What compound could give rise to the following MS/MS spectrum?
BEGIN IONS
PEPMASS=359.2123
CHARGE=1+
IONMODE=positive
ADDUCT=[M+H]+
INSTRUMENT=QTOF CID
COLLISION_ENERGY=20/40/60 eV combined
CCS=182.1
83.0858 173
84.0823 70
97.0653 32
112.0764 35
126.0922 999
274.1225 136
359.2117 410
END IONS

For [M+H]+ the neutral molecule weighs 359.2123 - 1.0073 = 358.2050.
Formula: C16H30N4O3S, +3.2 ppm, RDBE 4 (one of 39 candidates at 10 ppm).
How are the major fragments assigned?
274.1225 C11H20N3O3S+, loss of piperidine (C5H11N)
126.0922 C7H12NO+, loss of C9H19N3O2S
112.0764 C6H10NO+, loss of C10H21N3O2S
97.0653 C6H9O+, loss of C10H22N4O2S
84.0823 C5H10N+, loss of C11H21N3O3S; tetrahydropyridinium (piperidine type)
83.0858 C6H11+, loss of C10H20N4O3S
Likely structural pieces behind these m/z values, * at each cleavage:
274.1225 *S(=O)(=O)N1CCN(C(=O)N2CCC(C)CC2)CC1
126.0922 *C(=O)N1CCC(C)CC1
112.0764 *C(=O)N1CCC(*)CC1
84.0823 *N1CCCCC1
Formula C16H30N4O3S - structure CC1CCN(C(=O)N2CCN(S(=O)(=O)N3CCCCC3)CC2)CC1.
